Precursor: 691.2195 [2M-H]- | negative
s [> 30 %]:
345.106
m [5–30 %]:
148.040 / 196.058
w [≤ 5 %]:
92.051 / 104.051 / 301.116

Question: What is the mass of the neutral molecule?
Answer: 346.1129
Question: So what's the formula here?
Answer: C18H16F2N2O3
Question: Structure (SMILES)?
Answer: O=C(O)C(Cc1ccncc1)NC(=O)C1CC1c1ccc(F)c(F)c1
Question: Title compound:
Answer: 2-{[2-(3,4-difluorophenyl)cyclopropyl]formamido}-3-(pyridin-4-yl)propanoic acid
Question: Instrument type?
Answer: Bruker timsTOF Pro 2
Question: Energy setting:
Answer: 40 eV
Question: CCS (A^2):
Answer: 251.4
